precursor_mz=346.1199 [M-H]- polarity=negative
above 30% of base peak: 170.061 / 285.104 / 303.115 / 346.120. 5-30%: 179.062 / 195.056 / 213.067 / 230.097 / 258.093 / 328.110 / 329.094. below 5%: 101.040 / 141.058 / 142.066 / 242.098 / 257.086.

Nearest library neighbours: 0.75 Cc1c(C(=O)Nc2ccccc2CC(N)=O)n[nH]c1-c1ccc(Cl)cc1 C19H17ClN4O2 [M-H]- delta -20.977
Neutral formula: C20H17N3O3
Peak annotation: 303.115 C19H15N2O2-, 285.104 C19H13N2O-, 170.061 C11H8NO-
Give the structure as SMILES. NC(=O)C(NC(=O)c1ccc(-c2ccccc2)[nH]c1=O)c1ccccc1
Which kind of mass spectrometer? Bruker timsTOF Pro 2
CE: stepped 20/40/60 eV
CCS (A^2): 188.8
